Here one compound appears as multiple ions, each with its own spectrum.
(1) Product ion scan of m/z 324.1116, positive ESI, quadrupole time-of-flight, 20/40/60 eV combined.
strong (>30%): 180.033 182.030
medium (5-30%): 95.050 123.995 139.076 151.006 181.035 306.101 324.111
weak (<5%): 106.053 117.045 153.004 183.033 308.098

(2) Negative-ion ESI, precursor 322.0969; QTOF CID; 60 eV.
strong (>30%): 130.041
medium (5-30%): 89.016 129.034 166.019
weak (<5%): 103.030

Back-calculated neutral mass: 323.1043 from 324.1116 as [M+H]+; 323.1042 from 322.0969 as [M-H]-.
Molecular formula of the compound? C15H18ClN3O3. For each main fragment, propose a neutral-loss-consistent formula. from the [M-H]- precursor, 166.019 C7H5ClN3-; 130.041 C7H4N3-. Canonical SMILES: OC(=O)C(CNc1nc(C)c(C#N)cc1Cl)C1CCOCC1.
